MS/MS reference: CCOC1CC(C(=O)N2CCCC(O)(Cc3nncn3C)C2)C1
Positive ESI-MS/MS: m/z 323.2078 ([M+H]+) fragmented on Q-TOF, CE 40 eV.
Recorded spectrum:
high, above 30% of base peak:
96.081 [C6H10N+], 179.129 [C9H15N4+], 180.102 [C10H14NO2+], 197.140 [C9H17N4O+]
mid, 5-30%:
84.056 [C3H6N3+], 98.071 [C4H8N3+], 99.044 [C5H7O2+], 126.055 [C6H8NO2+], 150.103 [C8H12N3+], 162.102 [C9H12N3+], 223.119 [C10H15N4O2+]
low, below 5%:
81.033 [C5H5O+], 100.076 [C5H10NO+], 152.119 [C8H14N3+], 205.108 [C10H13N4O+], 277.165 [C14H21N4O2+]
Ion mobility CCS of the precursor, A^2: 176.3
